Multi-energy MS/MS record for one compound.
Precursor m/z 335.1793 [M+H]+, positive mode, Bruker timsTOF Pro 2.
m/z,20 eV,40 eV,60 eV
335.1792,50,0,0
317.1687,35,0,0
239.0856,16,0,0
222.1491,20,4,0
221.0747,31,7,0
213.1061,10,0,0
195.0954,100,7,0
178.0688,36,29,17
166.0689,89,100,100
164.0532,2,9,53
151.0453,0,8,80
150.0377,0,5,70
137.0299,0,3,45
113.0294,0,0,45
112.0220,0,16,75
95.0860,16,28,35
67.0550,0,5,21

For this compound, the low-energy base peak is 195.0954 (C10H15N2S+) and the high-energy base peak is 166.0689 (C9H12NS+).
Determine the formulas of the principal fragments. 317.1687 C18H25N2OS+, 239.0856 C11H15N2O2S+, 222.1491 C13H20NO2+, 221.0747 C11H13N2OS+, 213.1061 C10H17N2OS+, 195.0954 C10H15N2S+, 178.0688 C10H12NS+, 166.0689 C9H12NS+. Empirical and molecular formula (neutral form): C18H26N2O2S. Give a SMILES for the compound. Cc1csc(CC2(O)CCN(C(=O)C(C3CC3)C3CC3)CC2)n1.
